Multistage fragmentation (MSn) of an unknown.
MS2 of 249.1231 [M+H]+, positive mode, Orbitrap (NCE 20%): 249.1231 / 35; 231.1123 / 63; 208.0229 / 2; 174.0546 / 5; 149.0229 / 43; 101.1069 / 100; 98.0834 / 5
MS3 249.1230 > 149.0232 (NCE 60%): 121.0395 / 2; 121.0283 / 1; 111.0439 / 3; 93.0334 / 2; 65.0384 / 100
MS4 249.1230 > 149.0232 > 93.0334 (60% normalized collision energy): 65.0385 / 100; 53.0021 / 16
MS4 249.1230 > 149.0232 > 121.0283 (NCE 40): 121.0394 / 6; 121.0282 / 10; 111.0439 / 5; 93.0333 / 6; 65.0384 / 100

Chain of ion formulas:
C13H17N2O3+ -(C5H12N2)-> C8H5O3+ -(C2O2)-> C6H5O+
C13H17N2O3+ -(C5H12N2)-> C8H5O3+ -(CO)-> C7H5O2+
1. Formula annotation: C13H16N2O3
2. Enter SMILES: CN1CCN(C(=O)c2ccccc2C(=O)O)CC1
